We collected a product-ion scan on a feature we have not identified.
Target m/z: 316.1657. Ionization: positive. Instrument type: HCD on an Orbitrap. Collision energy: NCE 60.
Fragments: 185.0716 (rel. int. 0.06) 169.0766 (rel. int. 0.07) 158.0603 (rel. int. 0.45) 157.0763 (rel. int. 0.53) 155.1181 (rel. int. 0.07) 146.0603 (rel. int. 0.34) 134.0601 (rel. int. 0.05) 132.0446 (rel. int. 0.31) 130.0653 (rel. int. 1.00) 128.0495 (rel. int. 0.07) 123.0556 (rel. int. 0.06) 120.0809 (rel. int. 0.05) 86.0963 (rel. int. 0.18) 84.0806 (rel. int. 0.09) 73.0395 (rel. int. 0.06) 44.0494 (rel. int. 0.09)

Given [M+H]+, one obtains M = 316.1657 - 1.0073 = 315.1584 Da.
For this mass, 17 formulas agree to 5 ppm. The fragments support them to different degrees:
C8H23FN7O3P +0.1 ppm, 87%
C17H21N3O3 +0.4 ppm, 100%
C10H21N9OS -1.8 ppm, 66%
Fragment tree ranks C17H21N3O3 first (+0.4 ppm, RDBE 9).
Candidate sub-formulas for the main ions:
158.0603 C10H8NO+, loss of C7H14N2O2
157.0763 C10H9N2+, loss of C7H13NO3
146.0603 C9H8NO+, loss of C8H14N2O2
132.0446 C8H6NO+, loss of C9H16N2O2
130.0653 C9H8N+, loss of C8H14N2O3
86.0963 C5H12N+, loss of C12H10N2O3; leucine/isoleucine immonium
84.0806 C5H10N+, loss of C12H12N2O3
These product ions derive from CC(C)CC1NC(=O)C2CC3(O)c4ccccc4NC3N2C1=O, molecular formula C17H21N3O3.
Class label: Organoheterocyclic compounds > Indoles and derivatives > Pyrroloindoles
